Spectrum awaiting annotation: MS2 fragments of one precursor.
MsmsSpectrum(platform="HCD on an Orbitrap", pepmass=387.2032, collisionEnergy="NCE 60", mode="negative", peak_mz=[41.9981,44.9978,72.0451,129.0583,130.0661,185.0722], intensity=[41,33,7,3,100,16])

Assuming [M+HCOO]-, what neutral mass results? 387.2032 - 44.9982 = 342.2050 Da.
5 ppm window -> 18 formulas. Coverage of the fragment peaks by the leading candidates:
C14H27ClN8 +0.8 ppm, 92%
C19H26N4O2 -1.7 ppm, 100%
C12H23FN10O +2.8 ppm, 92%
C12H26N10S -3.7 ppm, 92%
The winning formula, C19H26N4O2, shows a -1.7 ppm deviation and RDBE 9.
Formulas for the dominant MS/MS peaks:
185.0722 C11H9N2O-, loss of C9H18N2O3
130.0661 C9H8N-, loss of C11H19N3O4
129.0583 C9H7N-, loss of C11H20N3O4
72.0451 C3H6NO-, loss of C17H21N3O3
41.9981 CNO-, loss of C19H27N3O3; cyanate
Rough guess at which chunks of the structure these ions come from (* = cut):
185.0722 *C(=O)NCCc1cccc2[nH]ccc12
130.0661 *Cc1cccc2[nH]ccc12
129.0583 *Cc1cccc2[nH]ccc12
72.0451 *N(C)C(C)=O
The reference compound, CC(=O)N(C)C1CCN(C(=O)NCCc2cccc3[nH]ccc23)CC1, has the formula C19H26N4O2.
